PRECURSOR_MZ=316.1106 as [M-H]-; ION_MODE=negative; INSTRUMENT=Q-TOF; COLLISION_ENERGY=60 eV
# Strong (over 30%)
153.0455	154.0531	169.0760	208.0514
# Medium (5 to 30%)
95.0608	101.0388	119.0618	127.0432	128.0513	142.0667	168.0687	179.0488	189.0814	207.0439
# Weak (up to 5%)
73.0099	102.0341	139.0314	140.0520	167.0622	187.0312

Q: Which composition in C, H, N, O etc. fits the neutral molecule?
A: C16H16FN3O3
Q: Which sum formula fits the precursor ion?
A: C16H15FN3O3-
Q: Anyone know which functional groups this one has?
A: carboxylic acid; amide; benzene ring; pyrazole; aryl fluoride
Q: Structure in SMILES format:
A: C(=O)(O)C1(NC(=O)c2ccc(-n3nc(C)cc3C)c(F)c2)CC1
Q: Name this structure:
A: 1-[4-(3,5-dimethyl-1H-pyrazol-1-yl)-3-fluorobenzamido]cyclopropane-1-carboxylic acid
